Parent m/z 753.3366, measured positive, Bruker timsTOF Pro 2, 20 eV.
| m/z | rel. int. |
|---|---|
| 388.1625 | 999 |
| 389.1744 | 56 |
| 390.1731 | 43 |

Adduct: [2M+Na]+
Formula: C21H23N3O3
